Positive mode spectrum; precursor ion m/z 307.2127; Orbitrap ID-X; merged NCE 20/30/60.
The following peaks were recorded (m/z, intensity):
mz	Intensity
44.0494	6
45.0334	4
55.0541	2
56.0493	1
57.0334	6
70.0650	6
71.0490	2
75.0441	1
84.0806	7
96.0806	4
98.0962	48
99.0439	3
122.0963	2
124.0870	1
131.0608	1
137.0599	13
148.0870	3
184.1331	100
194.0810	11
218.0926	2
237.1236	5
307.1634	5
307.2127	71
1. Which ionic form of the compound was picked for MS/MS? [M+H]+
2. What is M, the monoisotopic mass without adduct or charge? 306.2056
3. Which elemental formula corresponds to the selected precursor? C16H27N4O2+
4. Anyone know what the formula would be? C16H26N4O2
5. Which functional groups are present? tertiary amine; aniline nitrogen; piperidine; pyrimidine
6. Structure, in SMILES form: Cc1cnc(N(C)C2CCCN(CC3COCCO3)C2)nc1
